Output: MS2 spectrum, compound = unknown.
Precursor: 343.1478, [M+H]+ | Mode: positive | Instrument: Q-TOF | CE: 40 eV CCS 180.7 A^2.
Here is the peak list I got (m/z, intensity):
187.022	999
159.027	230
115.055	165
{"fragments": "187.022 C11H7OS+; 159.027 C10H7S+", "formula": "C19H22N2O2S", "smiles": "CCNC(=O)C1CCN(C(=O)c2cscc2-c2ccccc2)CC1", "name": "N-ethyl-1-(4-phenylthiophene-3-carbonyl)piperidine-4-carboxamide"}
